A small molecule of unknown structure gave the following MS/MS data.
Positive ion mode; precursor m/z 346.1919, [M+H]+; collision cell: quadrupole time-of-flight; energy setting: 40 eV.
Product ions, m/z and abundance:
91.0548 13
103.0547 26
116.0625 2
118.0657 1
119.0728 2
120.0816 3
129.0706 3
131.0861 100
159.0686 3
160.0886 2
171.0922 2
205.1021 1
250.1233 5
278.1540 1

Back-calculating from [M+H]+, 346.1919 - 1.0073 yields a neutral mass of 345.1846 Da.
Entry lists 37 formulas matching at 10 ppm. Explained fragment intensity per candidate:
C22H23N3O +1.5 ppm, 98%
C12H21F2N9O +2.6 ppm, 98%
C17H23F4N3 +5.3 ppm, 94%
C15H20FN9 +5.9 ppm, 96%
C15H28N3O4P +8.3 ppm, 96%
The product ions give C22H23N3O and C12H21F2N9O the same support; formula: C22H23N3O (+1.5 ppm, RDBE 13).
Observed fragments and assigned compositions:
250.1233 C17H16NO+, loss of C5H8N2
159.0686 C10H9NO+, loss of C12H15N2
131.0861 C10H11+, loss of C12H13N3O
103.0547 C8H7+, loss of C14H17N3O
91.0548 C7H7+, loss of C15H17N3O; benzyl/tropylium
Proposed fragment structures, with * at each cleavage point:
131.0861 *C1(c2ccccc2)CCC1
103.0547 *Cc1ccc(C*)cc1
The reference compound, O=C(NCc1ccc(Cn2cccn2)cc1)C1(c2ccccc2)CCC1, has the formula C22H23N3O.
